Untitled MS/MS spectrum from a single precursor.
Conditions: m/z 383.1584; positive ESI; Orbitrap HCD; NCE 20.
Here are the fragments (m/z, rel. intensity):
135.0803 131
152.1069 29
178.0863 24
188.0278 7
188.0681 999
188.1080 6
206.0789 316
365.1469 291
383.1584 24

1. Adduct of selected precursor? [M+H]+
2. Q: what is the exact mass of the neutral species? 382.1504
3. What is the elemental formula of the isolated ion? C19H22F3N2O3+
4. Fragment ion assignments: 365.1469 C19H20F3N2O2+; 206.0789 C9H11F3NO+; 188.0681 C9H9F3N+; 135.0803 C9H11O+
5. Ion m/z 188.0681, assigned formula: C9H9F3N+
6. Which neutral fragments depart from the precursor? H2O (water) to 365.1469
7. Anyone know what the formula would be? C19H21F3N2O3
8. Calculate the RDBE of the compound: 9
9. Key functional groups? alcohol, methoxy, urea, benzene ring, trifluoromethyl
10. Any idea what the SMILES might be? COc1ccc(CCNC(=O)NCC(O)c2ccc(C(F)(F)F)cc2)cc1
